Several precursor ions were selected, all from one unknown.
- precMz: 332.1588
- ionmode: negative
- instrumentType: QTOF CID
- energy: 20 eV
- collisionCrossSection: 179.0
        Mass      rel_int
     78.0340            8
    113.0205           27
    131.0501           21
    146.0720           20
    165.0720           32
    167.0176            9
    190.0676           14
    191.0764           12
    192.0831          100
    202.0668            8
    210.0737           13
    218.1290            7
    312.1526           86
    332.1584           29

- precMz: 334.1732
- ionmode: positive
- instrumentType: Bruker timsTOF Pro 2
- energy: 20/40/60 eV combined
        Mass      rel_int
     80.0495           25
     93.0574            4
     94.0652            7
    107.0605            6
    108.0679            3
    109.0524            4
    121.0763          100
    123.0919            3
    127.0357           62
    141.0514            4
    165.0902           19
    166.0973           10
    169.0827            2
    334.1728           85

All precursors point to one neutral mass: 333.1661 from 332.1588 as [M-H]-, 333.1659 from 334.1732 as [M+H]+.
FORMULA: C18H21F2N3O
FRAGMENTS: from the [M-H]- precursor, 312.1526 C18H19FN3O-, 192.0831 C11H11FNO-, 190.0676 C11H9FNO-, 146.0720 C8H8N3-, 113.0205 C6H3F2-
SMILES: CC(C)C(NC(=O)N(C)Cc1ccncc1)c1ccc(F)cc1F
NAME: 1-[1-(2,4-difluorophenyl)-2-methylpropyl]-3-methyl-3-[(pyridin-4-yl)methyl]urea
